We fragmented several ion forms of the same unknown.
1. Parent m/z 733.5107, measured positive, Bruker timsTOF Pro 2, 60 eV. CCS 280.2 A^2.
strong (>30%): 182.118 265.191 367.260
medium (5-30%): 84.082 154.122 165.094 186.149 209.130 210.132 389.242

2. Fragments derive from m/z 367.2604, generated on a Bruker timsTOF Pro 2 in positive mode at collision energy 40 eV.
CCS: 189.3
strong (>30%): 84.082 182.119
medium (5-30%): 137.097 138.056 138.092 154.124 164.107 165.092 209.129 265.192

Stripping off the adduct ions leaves 366.2517 from 733.5107 as [2M+H]+; 366.2531 from 367.2604 as [M+H]+.
{"formula": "C20H34N2O4", "fragments": "from the [M+H]+ precursor, 265.192 C15H25N2O2+; 182.119 C10H16NO2+; 165.092 C10H13O2+; 154.124 C9H16NO+; 84.082 C5H10N+", "smiles": "CC(C)CC1CC(C(=O)N2CCC(OCC3CCCO3)CC2)CC(=O)N1", "name": "6-(2-methylpropyl)-4-{4-[(oxolan-2-yl)methoxy]piperidine-1-carbonyl}piperidin-2-one"}
